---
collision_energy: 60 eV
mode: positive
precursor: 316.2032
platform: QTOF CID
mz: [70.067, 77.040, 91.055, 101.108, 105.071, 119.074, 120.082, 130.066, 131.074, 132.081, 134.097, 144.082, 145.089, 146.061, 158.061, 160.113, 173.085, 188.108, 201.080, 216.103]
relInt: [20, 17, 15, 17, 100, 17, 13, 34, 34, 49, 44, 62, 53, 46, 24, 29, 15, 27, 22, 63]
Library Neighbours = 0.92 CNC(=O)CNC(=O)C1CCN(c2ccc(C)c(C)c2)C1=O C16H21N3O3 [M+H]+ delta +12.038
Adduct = [M+H]+
Formula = C18H25N3O2
Fragments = 216.103 C13H14NO2+; 146.061 C9H8NO+; 145.089 C10H11N+; 144.082 C10H10N+; 134.097 C9H12N+; 132.081 C9H10N+; 131.074 C9H9N+; 105.071 C8H9+
Smiles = Cc1ccc(N2CCC(C(=O)N(C)C3CCNC3)C2=O)cc1C
